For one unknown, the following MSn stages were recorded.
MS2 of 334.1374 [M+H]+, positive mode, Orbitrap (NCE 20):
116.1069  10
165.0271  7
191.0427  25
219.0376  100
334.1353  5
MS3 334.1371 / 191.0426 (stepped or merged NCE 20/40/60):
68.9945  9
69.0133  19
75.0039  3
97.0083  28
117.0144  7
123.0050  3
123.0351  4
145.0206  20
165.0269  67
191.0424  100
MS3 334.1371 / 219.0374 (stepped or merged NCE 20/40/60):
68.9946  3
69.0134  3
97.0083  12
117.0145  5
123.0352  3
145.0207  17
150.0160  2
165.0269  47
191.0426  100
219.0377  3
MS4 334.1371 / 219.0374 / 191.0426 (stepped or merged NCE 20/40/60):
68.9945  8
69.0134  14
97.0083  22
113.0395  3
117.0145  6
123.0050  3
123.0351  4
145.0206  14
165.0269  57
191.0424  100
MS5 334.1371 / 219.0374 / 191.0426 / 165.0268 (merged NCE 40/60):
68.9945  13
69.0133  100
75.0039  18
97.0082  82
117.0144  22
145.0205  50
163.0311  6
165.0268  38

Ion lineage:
C14H19F3N3O3+, minus C7H13NO2 gives C7H6F3N2O+
C14H19F3N3O3+, minus C6H13NO gives C8H6F3N2O2+, minus CO gives C7H6F3N2O+, minus C2H2 gives C5H4F3N2O+
- Write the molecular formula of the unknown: C14H18F3N3O3
- Can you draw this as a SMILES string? CC(C(=O)NCC1CCOCC1)n1nc(C(F)(F)F)ccc1=O
